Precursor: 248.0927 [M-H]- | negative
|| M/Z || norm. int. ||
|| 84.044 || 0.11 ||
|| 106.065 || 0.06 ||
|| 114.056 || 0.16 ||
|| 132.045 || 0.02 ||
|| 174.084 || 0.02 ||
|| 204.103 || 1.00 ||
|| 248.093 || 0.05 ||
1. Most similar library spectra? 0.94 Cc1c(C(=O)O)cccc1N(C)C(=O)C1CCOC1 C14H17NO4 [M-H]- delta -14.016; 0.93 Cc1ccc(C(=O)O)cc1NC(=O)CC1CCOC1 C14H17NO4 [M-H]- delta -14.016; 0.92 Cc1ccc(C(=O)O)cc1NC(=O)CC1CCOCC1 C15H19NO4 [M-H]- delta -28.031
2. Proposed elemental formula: C13H15NO4
3. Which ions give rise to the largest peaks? 204.103 C12H14NO2-, 114.056 C5H8NO2-, 84.044 C4H6NO-
4. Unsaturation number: 7
5. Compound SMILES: Cc1ccc(NC(=O)C2CCOC2)cc1C(=O)O
6. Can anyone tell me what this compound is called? 2-methyl-5-(oxolane-3-amido)benzoic acid
7. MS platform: Bruker timsTOF Pro 2
8. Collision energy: 20/40/60 eV combined
9. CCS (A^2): 178.6
